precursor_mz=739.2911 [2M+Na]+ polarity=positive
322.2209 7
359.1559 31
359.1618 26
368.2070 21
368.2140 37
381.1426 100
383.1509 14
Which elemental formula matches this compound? C17H21F3N2O3. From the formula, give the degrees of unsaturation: 7. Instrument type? Bruker timsTOF Pro 2. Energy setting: 20 eV. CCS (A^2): 242.9.
